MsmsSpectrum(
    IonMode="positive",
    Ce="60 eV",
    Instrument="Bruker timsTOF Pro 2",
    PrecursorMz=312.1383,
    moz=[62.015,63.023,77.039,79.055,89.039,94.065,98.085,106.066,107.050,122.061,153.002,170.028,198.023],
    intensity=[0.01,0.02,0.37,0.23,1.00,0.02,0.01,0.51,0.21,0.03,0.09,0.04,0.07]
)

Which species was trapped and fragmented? [M+H]+. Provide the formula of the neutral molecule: C14H21N3O3S. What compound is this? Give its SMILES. C1C(C)N(C(=O)c2cc(S(N)(=O)=O)ccc2C)CCN1C.
